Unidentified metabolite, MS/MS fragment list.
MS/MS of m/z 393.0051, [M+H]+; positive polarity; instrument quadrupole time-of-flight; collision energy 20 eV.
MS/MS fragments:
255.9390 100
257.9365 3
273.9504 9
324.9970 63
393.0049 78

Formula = C15H12Cl2F2N2O2S
Smiles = O=C(c1csc(-c2ccc(Cl)c(Cl)c2)n1)N1CCC(OC(F)F)C1
Name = 2-(3,4-dichlorophenyl)-4-[(3S)-3-(difluoromethoxy)pyrrolidine-1-carbonyl]-1,3-thiazole
